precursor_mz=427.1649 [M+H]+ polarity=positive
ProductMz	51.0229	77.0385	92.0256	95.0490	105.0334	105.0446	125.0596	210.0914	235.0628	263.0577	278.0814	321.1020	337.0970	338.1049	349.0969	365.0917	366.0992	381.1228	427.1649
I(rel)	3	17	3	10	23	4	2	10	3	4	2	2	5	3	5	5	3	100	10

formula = C26H22N2O4
diagnostic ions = 105.0334 = benzoyl; 77.0385 = phenyl
groups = ester, ketone, methoxy, benzene ring, pyrazole
smiles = CCOC(=O)c1nn(-c2cccc(OC)c2)c(-c2ccccc2)c1C(=O)c1ccccc1
instrument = Orbitrap ID-X, MSn scans merged into one pseudo-MS2
collision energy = NCE 15/20/40/60 merged
